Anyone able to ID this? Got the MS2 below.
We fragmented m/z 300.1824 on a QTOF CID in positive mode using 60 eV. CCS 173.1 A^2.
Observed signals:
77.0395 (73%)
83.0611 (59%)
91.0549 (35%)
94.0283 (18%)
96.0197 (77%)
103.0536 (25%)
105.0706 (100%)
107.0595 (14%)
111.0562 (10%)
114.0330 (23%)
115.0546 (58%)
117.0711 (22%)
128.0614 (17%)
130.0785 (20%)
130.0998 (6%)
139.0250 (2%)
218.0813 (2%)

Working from [M+H]+: M = 300.1824 - 1.0073 = 299.1751 Da.
Accurate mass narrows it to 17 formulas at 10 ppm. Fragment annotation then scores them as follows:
C16H21N5O +1.7 ppm, 98%
C13H22FN5O2 -2.1 ppm, 85%
C14H26N3O2P -3.8 ppm, 85%
C13H25N5OS -9.6 ppm, 84%
Given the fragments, C16H21N5O is the most plausible formula (+1.7 ppm; RDBE 9).
Product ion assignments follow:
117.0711 C9H9+, loss of C7H13N5O
115.0546 C9H7+, loss of C7H15N5O
114.0330 C8H4N+, loss of C8H18N4O
103.0536 C8H7+, loss of C8H15N5O
96.0197 C3H2N3O+, loss of C13H20N2
91.0549 C7H7+, loss of C9H15N5O; benzyl/tropylium
77.0395 C6H5+, loss of C10H17N5O; phenyl
Output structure CC1(C)CN(C(=O)c2cn(CCN)nn2)C1c1ccccc1, formula C16H21N5O.
